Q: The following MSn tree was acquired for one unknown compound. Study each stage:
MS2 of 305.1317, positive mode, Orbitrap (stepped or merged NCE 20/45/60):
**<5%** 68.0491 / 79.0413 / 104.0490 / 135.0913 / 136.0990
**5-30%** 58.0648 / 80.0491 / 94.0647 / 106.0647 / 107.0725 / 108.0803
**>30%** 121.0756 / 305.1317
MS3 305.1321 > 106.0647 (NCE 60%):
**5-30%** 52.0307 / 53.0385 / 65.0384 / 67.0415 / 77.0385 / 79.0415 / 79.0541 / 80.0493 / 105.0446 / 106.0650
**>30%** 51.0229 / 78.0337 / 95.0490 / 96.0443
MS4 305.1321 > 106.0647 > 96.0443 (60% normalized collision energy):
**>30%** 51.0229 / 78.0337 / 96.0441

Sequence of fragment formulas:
C16H21N2O2S+ -(C9H13NO2S)-> C7H8N+
1. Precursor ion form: [M+H]+
2. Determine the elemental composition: C16H20N2O2S
3. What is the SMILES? Cc1ccc(C)c(S(=O)(=O)N(C)C(C)c2cccnc2)c1
